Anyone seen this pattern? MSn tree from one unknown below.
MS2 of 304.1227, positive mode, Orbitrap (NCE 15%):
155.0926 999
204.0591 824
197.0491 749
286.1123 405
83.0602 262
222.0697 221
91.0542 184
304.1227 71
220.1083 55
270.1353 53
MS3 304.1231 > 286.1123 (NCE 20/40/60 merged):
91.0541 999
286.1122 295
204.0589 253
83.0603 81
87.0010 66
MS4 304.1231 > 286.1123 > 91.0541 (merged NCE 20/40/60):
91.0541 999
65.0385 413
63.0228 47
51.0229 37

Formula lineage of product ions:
C14H18N5OS+ -(H2O)-> C14H16N5S+ -(C7H9N5S)-> C7H7+
adduct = [M+H]+
formula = C14H17N5OS
name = N-benzyl-2-[(3-methyl-1H-pyrazol-1-yl)acetyl]hydrazinecarbothioamide
smiles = c1(CNC(=S)NNC(=O)Cn2ccc(C)n2)ccccc1
